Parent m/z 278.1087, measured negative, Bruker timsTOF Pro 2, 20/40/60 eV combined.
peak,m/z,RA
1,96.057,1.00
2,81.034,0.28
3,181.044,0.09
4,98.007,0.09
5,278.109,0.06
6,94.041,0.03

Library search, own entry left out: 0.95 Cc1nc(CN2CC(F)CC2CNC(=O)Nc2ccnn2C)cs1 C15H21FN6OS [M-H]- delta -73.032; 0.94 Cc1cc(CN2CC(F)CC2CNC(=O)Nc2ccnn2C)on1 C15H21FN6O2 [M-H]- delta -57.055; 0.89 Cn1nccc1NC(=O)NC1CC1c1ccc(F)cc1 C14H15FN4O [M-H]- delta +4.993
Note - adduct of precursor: [M-H]-
Mass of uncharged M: 279.1154
Which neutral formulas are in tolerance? C12H17N5OS (+2.1 ppm), C7H12F3N9 (-2.9 ppm), C17H14FN3 (-4.3 ppm); 21 CHNOPSFCl formulas within 10 ppm
Formula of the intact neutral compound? C12H17N5OS
Top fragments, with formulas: 181.044 C8H9N2OS-, 98.007 C4H4NS-, 96.057 C4H6N3-
Compute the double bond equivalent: 7
Inferred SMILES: c1(C)csc(C(CC)NC(=O)Nc2ccnn2C)n1
